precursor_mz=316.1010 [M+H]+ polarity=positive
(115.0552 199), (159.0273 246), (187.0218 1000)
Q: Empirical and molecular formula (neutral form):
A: C17H17NO3S
Q: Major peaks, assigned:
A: 187.0218 C11H7OS+; 159.0273 C10H7S+
Q: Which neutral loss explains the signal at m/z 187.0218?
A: C6H11NO2
Q: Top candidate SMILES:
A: CC1(C(=O)O)CCN(C(=O)c2sccc2-c2ccccc2)C1
Q: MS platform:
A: Bruker timsTOF Pro 2
Q: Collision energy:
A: 40 eV
Q: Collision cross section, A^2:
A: 169.4
